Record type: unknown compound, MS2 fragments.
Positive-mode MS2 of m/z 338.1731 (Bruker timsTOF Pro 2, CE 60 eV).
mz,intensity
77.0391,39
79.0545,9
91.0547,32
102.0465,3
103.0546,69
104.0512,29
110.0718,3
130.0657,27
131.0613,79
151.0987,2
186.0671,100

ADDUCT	[M+H]+
NEUTRAL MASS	337.1651
PRECURSOR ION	C17H20N7O+
FRAGMENTS	186.0671 C10H8N3O+, 110.0718 C5H8N3+, 91.0547 C7H7+, 79.0545 C6H7+, 77.0391 C6H5+
DIAGNOSTIC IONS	77.0391 = phenyl
FORMULA	C17H19N7O
RDBE	12
GROUPS	amide, benzene ring
SMILES	C(C)c1nnc2n1CCN(C(=O)c1cnn(-c3cccc(C)c3)n1)C2
